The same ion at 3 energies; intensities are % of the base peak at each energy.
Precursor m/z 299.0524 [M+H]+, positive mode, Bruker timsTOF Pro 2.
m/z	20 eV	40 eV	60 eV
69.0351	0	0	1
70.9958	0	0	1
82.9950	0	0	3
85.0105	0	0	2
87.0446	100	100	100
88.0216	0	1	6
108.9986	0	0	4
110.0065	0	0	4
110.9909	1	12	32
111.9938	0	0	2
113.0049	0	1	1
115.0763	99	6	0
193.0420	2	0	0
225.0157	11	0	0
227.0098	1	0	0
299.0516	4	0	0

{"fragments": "225.0157 C9H9N2OS2+; 115.0763 C6H11O2+; 110.9909 C5H3OS+; 87.0446 C4H7O2+", "formula": "C12H14N2O3S2", "smiles": "CCOC(=O)CCCSc1nnc(-c2cccs2)o1"}
